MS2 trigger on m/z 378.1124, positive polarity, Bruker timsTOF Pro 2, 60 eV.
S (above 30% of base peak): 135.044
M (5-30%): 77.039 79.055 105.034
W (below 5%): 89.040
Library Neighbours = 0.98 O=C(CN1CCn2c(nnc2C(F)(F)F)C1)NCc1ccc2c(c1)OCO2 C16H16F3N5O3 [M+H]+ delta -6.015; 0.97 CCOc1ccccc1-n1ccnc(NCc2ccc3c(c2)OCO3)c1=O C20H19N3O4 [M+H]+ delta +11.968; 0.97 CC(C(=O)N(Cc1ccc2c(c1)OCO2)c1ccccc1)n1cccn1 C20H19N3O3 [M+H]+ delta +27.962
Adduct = [M+H]+
Neutral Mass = 377.1045
Formula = C17H19N3O5S
Precursor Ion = C17H20N3O5S+
Fragments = 135.044 C8H7O2+; 105.034 C7H5O+; 79.055 C6H7+; 77.039 C6H5+
Diagnostic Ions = 135.044 = methylenedioxybenzyl or methoxybenzoyl, 77.039 = phenyl
Smiles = CNS(=O)(=O)c1cccc(CNC(=O)NCc2ccc3c(c2)OCO3)c1
